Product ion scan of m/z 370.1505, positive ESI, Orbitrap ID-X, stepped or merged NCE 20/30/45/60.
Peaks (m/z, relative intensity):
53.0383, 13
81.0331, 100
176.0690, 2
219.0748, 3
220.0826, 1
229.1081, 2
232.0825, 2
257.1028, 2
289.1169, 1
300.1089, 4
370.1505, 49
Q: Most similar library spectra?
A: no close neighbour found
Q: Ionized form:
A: [M+H]+
Q: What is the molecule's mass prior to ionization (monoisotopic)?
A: 369.1437
Q: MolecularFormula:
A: C18H19N5O4
Q: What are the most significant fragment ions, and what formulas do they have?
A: 300.1089 C14H14N5O3+, 81.0331 C5H5O+, 53.0383 C4H5+
Q: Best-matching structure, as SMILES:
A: CC(=O)C(C)n1c(=O)c2c(nc3n(Cc4ccco4)c(C)cn23)n(C)c1=O
